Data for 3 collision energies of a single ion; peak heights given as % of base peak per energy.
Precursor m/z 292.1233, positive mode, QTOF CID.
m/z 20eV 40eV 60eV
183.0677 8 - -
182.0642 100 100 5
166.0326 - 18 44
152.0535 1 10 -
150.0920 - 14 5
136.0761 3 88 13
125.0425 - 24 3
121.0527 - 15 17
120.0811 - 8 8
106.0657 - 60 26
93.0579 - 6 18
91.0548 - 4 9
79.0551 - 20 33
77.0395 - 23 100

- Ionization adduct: [M+H]+
- Elemental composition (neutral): C13H17N5OS
- What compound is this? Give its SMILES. C=CCn1nnnc1SCc1ncc(C)c(OC)c1C
- Can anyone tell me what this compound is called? 4-methoxy-3,5-dimethyl-2-({[1-(prop-2-en-1-yl)-1H-1,2,3,4-tetrazol-5-yl]sulfanyl}methyl)pyridine
